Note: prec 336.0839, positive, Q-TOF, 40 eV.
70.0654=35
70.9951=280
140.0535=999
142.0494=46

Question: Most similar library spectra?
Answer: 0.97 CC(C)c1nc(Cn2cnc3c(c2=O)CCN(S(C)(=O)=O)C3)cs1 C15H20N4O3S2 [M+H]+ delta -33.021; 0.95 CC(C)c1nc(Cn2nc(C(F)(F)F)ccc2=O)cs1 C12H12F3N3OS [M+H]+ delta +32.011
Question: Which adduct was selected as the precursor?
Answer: [M+H]+
Question: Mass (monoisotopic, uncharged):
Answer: 335.0762
Question: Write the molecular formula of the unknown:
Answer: C15H17N3O2S2
Question: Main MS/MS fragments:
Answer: 140.0535 C7H10NS+
Question: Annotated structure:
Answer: CC(C)c1nc(CN(c2ccc(C#N)cc2)S(C)(=O)=O)cs1
